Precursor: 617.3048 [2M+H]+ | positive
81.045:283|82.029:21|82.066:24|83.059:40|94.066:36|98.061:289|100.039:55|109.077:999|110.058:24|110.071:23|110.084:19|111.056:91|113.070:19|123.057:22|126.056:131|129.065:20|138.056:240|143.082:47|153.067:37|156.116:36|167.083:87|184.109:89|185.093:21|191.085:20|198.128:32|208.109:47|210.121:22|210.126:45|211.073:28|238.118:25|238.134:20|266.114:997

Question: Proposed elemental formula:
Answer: C14H20N4O4
Question: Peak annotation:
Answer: 266.114 C12H16N3O4+; 138.056 C7H8NO2+; 109.077 C6H9N2+; 98.061 C5H8NO+; 81.045 C4H5N2+
Question: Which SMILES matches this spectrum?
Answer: CCc1noc(COC2CN(C(=O)C3CC(=O)N(C)C3)C2)n1
Question: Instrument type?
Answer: Bruker timsTOF Pro 2
Question: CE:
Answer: 60 eV
Question: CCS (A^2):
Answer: 238.9
